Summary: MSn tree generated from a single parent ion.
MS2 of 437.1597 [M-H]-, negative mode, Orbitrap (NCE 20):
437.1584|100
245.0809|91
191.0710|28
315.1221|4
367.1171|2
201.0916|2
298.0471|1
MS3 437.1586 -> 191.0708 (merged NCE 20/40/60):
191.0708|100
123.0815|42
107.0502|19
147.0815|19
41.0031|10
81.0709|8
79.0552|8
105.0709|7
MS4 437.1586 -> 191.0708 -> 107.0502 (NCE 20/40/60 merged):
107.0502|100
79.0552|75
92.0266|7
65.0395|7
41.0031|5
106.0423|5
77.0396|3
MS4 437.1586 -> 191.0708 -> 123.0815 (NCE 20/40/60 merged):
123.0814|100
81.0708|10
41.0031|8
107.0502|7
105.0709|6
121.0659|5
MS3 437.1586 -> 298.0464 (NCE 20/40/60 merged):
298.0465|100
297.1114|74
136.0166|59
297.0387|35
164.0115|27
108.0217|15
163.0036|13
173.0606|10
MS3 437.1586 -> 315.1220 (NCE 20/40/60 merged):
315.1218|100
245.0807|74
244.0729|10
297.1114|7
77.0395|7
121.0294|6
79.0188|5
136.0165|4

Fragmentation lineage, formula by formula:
C25H25O7- -(C9H15O)-> C16H10O6-
C25H25O7- -(C7H6O2)-> C18H19O5-
1. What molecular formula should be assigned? C25H26O7
2. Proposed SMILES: Oc1cc(O)c2c(=O)c(CC=C(C)C)c(-c3ccc(O)cc3O)oc2c1CC(O)C(=C)C
